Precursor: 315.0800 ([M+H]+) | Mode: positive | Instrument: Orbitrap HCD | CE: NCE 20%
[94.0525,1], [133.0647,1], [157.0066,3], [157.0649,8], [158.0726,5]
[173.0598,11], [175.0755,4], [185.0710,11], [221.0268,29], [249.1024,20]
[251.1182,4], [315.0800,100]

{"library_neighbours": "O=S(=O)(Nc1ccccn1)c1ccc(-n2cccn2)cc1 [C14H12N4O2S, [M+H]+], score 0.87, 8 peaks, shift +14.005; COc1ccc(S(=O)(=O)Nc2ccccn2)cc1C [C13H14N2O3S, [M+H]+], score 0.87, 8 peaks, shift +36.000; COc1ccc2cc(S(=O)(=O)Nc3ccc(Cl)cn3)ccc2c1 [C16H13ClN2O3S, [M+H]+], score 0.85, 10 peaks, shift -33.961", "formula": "C16H14N2O3S", "fragments": "221.0268 C11H9O3S+, 158.0726 C11H10O+, 157.0649 C11H9O+, 157.0066 C5H5N2O2S+", "smiles": "c1ccnc(NS(=O)(=O)c2ccc3cc(OC)ccc3c2)c1"}
